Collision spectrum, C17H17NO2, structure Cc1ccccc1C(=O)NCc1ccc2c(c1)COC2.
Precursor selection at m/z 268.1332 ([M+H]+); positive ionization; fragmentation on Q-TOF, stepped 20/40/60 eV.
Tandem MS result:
m/z         Intensität  Zuordnung
===================================
77.0389     202         C6H5+
79.0545     159         C6H7+
91.0546     42          C7H7+
103.0546    120         C8H7+
105.0702    999         C8H9+
119.0493    149         C8H7O+
133.0652    700         C9H9O+
268.1334    131         C17H18NO2+
Ion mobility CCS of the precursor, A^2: 168.1
